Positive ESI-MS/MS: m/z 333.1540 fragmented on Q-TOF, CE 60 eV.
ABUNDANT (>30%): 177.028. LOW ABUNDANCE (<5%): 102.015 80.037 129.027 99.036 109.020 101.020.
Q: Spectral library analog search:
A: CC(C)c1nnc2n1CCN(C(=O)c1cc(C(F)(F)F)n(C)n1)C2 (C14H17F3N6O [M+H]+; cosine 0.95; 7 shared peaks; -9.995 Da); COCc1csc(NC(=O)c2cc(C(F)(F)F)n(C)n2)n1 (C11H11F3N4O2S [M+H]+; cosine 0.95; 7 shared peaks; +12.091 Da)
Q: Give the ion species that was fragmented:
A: [M+H]+
Q: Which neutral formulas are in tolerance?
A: C10H25ClN4O6 (+1.4 ppm), C14H19F3N4O2 (+2.1 ppm), C16H28O3S2 (-3.8 ppm); 50 CHNOPSFCl formulas within 10 ppm
Q: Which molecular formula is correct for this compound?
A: C14H19F3N4O2
Q: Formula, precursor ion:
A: C14H20F3N4O2+
Q: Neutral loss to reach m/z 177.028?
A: C8H16N2O
Q: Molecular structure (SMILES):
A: C1(CC(N)=O)CCCN(C(=O)c2cc(C(F)(F)F)n(C)n2)CC1
